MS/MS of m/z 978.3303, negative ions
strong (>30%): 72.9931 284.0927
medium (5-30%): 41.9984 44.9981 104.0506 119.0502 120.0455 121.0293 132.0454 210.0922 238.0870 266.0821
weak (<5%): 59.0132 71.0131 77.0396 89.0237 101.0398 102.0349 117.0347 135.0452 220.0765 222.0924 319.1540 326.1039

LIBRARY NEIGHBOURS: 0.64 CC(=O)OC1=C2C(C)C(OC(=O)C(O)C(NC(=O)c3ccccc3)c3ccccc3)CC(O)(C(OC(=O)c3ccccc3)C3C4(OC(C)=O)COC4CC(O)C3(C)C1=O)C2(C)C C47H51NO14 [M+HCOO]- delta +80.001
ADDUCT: [M+Cl]-
NEUTRAL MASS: 943.3626
FORMULA: C50H57NO17
PRECURSOR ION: C50H57ClNO17-
DIAGNOSTIC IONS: 41.9984 = cyanate
CLASS: Lipids and lipid-like molecules > Prenol lipids
SMILES: CC(=O)OC12COC1CC(OC1OCC(O)C(O)C1O)C1(C)C(=O)C(O)C3=C(C)C(OC(=O)C(O)C(NC(=O)c4ccccc4)c4ccccc4)CC(O)(C(OC(=O)c4ccccc4)C21)C3(C)C
NAME: 10-Deacetyl-7-xylosyl Paclitaxel
REPORTED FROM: Taxus cuspidata, Taxus baccata, Taxus wallichiana
INSTRUMENT: Orbitrap ID-X, MSn scans merged into one pseudo-MS2
COLLISION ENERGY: merged NCE 20/30/40/60
